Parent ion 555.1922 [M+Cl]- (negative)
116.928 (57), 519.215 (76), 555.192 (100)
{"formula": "C28H37ClO7", "class": "Lipids and lipid-like molecules > Steroids and steroid derivatives > Pregnane steroids", "smiles": "C1C(O)C2(Cl)C(CCC3=CC(=O)C=CC32C)C2CC(C)C(OC(=O)CC)(C(=O)COC(=O)CC)C12C", "name": "Beclomethasone dipropionate", "instrument": "Orbitrap ID-X", "collision_energy": "NCE 15%"}
